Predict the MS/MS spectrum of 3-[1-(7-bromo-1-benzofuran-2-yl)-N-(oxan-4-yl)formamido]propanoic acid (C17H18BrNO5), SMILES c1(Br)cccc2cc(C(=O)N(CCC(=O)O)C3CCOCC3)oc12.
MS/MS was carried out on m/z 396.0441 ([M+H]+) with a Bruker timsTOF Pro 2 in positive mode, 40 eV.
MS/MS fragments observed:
+++ (over 30%): 222.9393 [C9H4BrO2+]
++ (5 to 30%): 239.9659 [C9H7BrNO2+],251.9663 [C10H7BrNO2+],83.0497 [C5H7O+]
+ (up to 5%): 85.0654 [C5H9O+],293.9779 [C12H9BrNO3+]
